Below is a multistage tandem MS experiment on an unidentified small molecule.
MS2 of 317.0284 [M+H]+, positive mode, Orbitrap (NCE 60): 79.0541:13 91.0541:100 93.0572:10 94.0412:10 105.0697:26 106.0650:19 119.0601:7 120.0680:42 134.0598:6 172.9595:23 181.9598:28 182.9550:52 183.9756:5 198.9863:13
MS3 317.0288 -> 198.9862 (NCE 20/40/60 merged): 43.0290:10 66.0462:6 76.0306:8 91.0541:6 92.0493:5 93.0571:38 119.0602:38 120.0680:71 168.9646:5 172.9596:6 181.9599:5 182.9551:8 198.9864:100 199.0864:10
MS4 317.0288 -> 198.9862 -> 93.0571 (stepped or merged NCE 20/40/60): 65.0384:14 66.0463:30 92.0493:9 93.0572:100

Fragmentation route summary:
C15H14BrN2O+ -(C8H6O)-> C7H8BrN2+
1. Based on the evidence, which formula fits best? C15H13BrN2O
2. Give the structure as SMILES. O=C(Cc1ccccc1)NN=Cc1ccc(Br)cc1
